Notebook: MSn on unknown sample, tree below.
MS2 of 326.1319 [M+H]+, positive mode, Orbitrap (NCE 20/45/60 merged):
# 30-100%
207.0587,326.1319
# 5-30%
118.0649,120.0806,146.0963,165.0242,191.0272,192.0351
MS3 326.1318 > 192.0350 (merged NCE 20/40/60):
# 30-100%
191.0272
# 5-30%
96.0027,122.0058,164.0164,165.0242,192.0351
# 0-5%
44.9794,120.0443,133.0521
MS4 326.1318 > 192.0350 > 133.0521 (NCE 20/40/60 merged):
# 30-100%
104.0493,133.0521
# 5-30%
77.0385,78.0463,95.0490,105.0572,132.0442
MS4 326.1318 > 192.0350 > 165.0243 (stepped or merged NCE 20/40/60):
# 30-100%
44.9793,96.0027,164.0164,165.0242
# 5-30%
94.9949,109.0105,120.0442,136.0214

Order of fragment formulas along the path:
C18H20N3OS+ -(C9H12N)-> C9H8N2OS+ -(CHNS)-> C8H7NO+
C18H20N3OS+ -(C9H12N)-> C9H8N2OS+ -(CHN)-> C8H7NOS+
- Predicted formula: C18H19N3OS
- Name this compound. 4-methoxy-2-(4-phenylpiperazin-1-yl)-1,3-benzothiazole
- Enter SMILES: COc1cccc2sc(N3CCN(c4ccccc4)CC3)nc12
